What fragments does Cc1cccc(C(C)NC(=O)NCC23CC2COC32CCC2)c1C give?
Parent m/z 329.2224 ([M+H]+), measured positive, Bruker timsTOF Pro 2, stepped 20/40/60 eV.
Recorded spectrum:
big peaks [over 30%] | 91.055	133.102
mid-size peaks [5 to 30%] | 79.055	93.071	105.071	108.082	115.055	117.071	118.078	119.086	131.086	136.113	154.124	179.119	197.129	329.223
Ion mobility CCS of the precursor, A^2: 180.7
